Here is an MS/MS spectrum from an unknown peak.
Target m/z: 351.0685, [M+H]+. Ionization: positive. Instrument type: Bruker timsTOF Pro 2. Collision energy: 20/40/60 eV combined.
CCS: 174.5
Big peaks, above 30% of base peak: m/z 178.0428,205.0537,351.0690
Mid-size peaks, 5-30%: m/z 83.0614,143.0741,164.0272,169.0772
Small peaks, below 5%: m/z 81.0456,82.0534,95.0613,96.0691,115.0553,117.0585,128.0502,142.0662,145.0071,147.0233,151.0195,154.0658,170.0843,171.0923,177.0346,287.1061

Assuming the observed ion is [M+H]+, M is 351.0685 - 1.0073 = 350.0612 Da.
Taking C15H15ClN4O2S from the 133 candidates at 10 ppm (+2.3 ppm error, RDBE 10).
The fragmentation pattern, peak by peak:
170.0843 C11H10N2+, loss of C4H6ClN2O2S
143.0741 C10H9N+, loss of C5H7ClN3O2S
83.0614 C4H7N2+, loss of C11H9ClN2O2S
82.0534 C4H6N2+, loss of C11H10ClN2O2S
81.0456 C4H5N2+, loss of C11H11ClN2O2S
Substructures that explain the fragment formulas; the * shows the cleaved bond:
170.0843 *c1ccc2cc3n(c2c1)CCN(*)C3
83.0614 *c1cn(C)cn1
82.0534 *c1cn(C)cn1
81.0456 *c1cn(C)cn1
Assigned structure C1Cn2c(cc3ccc(Cl)cc32)CN1S(=O)(=O)c1cn(C)cn1; molecular formula C15H15ClN4O2S.
